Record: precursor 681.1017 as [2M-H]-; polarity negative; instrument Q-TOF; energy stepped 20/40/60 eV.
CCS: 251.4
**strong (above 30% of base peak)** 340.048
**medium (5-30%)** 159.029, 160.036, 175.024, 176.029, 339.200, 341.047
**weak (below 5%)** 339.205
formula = C12H14F3NO5S
fragments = 160.036 C7H5F3N-
groups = carboxylic acid; methoxy; aniline nitrogen; sulfonamide; benzene ring; trifluoromethyl
smiles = COC(C)CS(=O)(=O)Nc1cc(C(=O)O)cc(C(F)(F)F)c1
